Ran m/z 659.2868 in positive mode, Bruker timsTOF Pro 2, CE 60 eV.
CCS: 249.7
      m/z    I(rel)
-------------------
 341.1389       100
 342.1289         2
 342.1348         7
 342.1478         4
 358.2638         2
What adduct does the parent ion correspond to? [2M+Na]+
Anyone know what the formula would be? C16H19FN4O2
Formula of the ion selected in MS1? C32H38F2N8NaO4+
Total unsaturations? 9
Groups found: amide, methoxy, tertiary amine, benzene ring, pyrrolidine, pyrazole, aryl fluoride
Title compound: (2S,4S)-N-[1-(2-fluorophenyl)-1H-pyrazol-4-yl]-4-methoxy-1-methylpyrrolidine-2-carboxamide
Tentative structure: COC1CC(C(=O)Nc2cnn(-c3ccccc3F)c2)N(C)C1
